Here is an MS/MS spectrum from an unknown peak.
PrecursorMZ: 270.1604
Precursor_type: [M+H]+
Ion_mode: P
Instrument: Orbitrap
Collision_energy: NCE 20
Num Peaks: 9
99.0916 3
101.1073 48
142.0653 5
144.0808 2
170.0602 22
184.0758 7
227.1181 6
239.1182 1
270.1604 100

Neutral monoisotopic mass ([M+H]+): 270.1604 - 1.0073 = 269.1531 Da
Exam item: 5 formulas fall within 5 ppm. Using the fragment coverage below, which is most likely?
C8H21ClFN7 +0.1 ppm, 92%
C16H19N3O +1.2 ppm, 100%
C13H20FN3O2 -3.1 ppm, 54%
Formula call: C16H19N3O | +1.2 ppm | RDBE 9
How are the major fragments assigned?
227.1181 C14H15N2O+, loss of C2H5N
184.0758 C12H10NO+, loss of C4H10N2
170.0602 C11H8NO+, loss of C5H12N2
142.0653 C10H8N+, loss of C6H12N2O
101.1073 C5H13N2+, loss of C11H7NO
Our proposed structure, CN1CCN(C(=O)Cc2cccc3ncccc23)CC1, matches the formula C16H19N3O.
